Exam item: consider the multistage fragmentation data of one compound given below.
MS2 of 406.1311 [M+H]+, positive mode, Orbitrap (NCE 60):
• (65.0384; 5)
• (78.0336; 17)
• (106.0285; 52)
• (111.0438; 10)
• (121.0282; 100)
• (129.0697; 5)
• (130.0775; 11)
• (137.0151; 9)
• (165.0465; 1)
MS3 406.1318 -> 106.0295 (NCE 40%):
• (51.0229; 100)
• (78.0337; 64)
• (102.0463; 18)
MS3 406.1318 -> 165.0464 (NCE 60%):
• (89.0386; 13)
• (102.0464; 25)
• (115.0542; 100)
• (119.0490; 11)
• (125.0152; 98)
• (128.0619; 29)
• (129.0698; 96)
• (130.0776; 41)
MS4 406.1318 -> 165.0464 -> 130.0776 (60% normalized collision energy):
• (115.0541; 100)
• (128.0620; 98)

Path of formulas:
C23H21ClN3O2+ -(C17H17ClN2O)-> C6H4NO+
C23H21ClN3O2+ -(C13H11N3O2)-> C10H10Cl+ -(Cl)-> C10H10+
{"formula": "C23H20ClN3O2", "smiles": "O=C(NCC1(c2ccc(Cl)cc2)CC1)c1ccc(NC(=O)c2ccncc2)cc1"}
